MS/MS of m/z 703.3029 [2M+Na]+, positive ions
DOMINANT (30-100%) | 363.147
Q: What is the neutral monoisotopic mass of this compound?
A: 340.1569
Q: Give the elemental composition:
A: C15H24N4O3S
Q: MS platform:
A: Bruker timsTOF Pro 2
Q: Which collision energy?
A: 40 eV
Q: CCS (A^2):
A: 265.2
